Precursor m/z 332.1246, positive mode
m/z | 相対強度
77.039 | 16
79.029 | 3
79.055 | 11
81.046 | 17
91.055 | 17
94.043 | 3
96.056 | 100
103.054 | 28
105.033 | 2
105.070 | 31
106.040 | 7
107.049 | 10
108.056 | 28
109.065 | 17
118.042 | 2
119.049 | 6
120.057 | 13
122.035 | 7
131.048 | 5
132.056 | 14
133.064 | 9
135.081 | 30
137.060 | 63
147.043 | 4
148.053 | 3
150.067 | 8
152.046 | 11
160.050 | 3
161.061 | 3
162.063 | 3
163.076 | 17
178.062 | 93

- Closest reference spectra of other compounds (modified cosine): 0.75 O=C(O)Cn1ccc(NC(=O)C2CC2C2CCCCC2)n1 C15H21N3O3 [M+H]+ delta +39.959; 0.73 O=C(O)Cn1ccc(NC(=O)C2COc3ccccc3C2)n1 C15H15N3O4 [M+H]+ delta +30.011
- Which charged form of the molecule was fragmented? [M+H]+
- Calc. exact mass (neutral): 331.1168
- Which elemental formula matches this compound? C16H17N3O5
- Structure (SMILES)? COc1ccc2c(c1)OCC(C(=O)Nc1ccn(CC(=O)O)n1)C2
- Which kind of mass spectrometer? Bruker timsTOF Pro 2
- CE: 60 eV
- CCS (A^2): 178.7
